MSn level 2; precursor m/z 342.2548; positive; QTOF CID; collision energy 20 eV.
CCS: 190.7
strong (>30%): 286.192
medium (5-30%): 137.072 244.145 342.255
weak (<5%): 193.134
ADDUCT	[M+H]+
NEUTRAL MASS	341.2467
PRECURSOR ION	C21H32N3O+
FRAGMENTS	286.192 C17H24N3O+; 244.145 C14H18N3O+; 137.072 C7H9N2O+
FORMULA	C21H31N3O
GROUPS	amide, benzene ring, pyrazole
SMILES	Cc1cccc(C(C)C)c1NC(=O)c1cc(C(C)C)n(C(C)(C)C)n1
